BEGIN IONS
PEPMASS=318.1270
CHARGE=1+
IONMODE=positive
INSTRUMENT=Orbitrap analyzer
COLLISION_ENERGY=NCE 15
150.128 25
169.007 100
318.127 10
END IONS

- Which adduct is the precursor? [M+H]+
- Formula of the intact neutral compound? C16H19N3O2S
- Can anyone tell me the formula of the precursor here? C16H20N3O2S+
- Major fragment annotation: 169.007 C6H5N2O2S+; 150.128 C10H16N+
- Which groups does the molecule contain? amide, thioether, benzene ring, pyrimidine
- Proposed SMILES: CC(C)(C)c1ccc(NC(=O)CSc2nccc(=O)[nH]2)cc1
